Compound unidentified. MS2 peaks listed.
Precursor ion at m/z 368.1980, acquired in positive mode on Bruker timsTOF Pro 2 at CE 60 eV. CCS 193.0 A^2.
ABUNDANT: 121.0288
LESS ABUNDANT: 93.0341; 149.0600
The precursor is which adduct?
[M+H]+
Proposed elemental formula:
C21H25N3O3
Predicted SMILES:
CCOc1ccc(C(=O)N2CCCC(C(=O)Nc3cccc(C)n3)C2)cc1
